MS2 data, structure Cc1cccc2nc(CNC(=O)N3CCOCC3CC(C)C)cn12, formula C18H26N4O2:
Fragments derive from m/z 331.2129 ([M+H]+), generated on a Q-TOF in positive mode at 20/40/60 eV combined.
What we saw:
117.0463   3.3; 119.0613   6.8; 145.0771   81.3; 188.0835   100.0; 331.2130   11.0
